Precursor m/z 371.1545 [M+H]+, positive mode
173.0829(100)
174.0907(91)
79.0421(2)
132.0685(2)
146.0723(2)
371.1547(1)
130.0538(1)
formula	C19H22N4O2S
precursor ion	C19H23N4O2S+
fragments	173.0829 C9H9N4+
smiles	Cn1nc(-c2ccncc2)cc1NS(=O)(=O)c1ccc(C(C)(C)C)cc1
name	4-tert-butyl-N-[1-methyl-3-(pyridin-4-yl)-1H-pyrazol-5-yl]benzene-1-sulfonamide
instrument	Bruker timsTOF Pro 2
collision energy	40 eV
ccs	199.9
